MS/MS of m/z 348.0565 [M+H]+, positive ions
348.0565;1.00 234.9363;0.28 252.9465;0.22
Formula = C16H14ClN3O2S
Instrument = Orbitrap ID-X
Collision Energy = NCE 20%
